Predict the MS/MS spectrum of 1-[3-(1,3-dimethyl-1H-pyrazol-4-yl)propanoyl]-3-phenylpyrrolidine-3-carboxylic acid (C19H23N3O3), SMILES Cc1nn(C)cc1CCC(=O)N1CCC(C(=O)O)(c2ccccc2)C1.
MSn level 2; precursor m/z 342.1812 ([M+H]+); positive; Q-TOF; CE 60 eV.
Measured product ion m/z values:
BEGIN PEAKS
    91.055|3
    105.071|3
    109.077|100
    115.055|5
    117.071|10
    128.063|4
    129.071|7
    146.098|19
END PEAKS
